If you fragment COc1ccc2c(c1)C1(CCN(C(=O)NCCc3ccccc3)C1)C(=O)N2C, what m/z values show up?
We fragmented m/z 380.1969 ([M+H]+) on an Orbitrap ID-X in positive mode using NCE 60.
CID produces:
# Mass	height	annotation
44.0494	5	C2H6N+
173.0836	13	C11H11NO+
174.0913	2	C11H12NO+
176.0707	8	C10H10NO2+
176.1071	12	C11H14NO+
188.1070	5	C12H14NO+
190.0864	5	C11H12NO2+
201.0786	11	C12H11NO2+
204.1021	18	C12H14NO2+
216.1021	100	C13H14NO2+
